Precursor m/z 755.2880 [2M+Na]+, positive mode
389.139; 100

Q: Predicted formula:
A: C20H19FN4O2
Q: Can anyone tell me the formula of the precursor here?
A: C40H38F2N8NaO4+
Q: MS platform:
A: Bruker timsTOF Pro 2
Q: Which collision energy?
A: 20/40/60 eV combined
Q: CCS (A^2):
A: 294.7
